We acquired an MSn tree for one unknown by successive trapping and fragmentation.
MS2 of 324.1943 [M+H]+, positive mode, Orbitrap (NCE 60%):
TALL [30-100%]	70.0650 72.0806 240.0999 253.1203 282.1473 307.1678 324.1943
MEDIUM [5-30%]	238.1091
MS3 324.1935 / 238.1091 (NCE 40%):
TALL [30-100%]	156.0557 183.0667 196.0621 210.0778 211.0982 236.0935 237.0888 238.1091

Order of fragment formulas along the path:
C17H22N7+, minus C4H10N2 gives C13H12N5+
formula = C17H21N7
class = Diazanaphthalenes / Naphthyridines
smiles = N#Cc1c(N2CCCC2)nc(N)c2c(N)nc(N3CCCC3)cc12
